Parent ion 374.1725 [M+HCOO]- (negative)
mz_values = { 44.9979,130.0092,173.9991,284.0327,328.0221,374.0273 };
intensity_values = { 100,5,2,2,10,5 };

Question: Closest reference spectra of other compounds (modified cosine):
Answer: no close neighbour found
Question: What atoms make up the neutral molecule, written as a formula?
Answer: C18H23N3O3
Question: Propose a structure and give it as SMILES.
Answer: Cc1noc(C)c1CC(=O)N1CCC(O)(Cc2ccncc2)CC1
Question: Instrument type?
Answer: Orbitrap ID-X, MSn scans merged into one pseudo-MS2
Question: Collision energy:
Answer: NCE 15/20/40/60 merged
